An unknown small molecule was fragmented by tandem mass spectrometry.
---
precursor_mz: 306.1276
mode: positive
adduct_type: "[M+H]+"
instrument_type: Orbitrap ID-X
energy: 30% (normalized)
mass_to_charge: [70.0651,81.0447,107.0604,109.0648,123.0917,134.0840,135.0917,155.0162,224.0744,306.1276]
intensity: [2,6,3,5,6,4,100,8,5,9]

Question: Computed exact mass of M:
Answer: 305.1198
Question: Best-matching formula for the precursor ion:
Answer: C15H20N3O2S+
Question: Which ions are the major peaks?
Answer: 155.0162 C7H7O2S+; 135.0917 C8H11N2+; 81.0447 C4H5N2+
Question: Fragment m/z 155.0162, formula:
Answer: C7H7O2S+
Question: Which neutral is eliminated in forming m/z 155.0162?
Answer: C8H13N3
Question: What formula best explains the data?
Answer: C15H19N3O2S
Question: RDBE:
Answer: 8
Question: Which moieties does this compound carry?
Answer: sulfonamide; benzene ring; piperidine; pyrazole
Question: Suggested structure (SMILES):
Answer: Cc1cccc(S(=O)(=O)N2CCCCC2c2ccn[nH]2)c1
